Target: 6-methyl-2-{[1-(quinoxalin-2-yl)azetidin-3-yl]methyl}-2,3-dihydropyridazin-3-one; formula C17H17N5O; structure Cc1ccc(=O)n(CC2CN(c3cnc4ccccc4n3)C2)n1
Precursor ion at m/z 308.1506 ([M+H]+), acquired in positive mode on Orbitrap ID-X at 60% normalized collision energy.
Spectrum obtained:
41.0386 28 C3H5+
68.0494 58 C4H6N+
69.0334 310
95.0603 54 C5H7N2+
96.0443 35
108.0807 34
111.0553 110 C5H7N2O+
118.0653 29
123.0553 153 C6H7N2O+
129.0448 259 C8H5N2+
131.0604 200 C8H7N2+
135.0917 79 C8H11N2+
147.0554 456 C8H7N2O+
151.0867 79 C8H11N2O+
158.0713 999 C9H8N3+
163.0867 187 C9H11N2O+
171.0919 69
181.0763 40 C12H9N2+
183.0794 136
198.1028 395 C12H12N3+
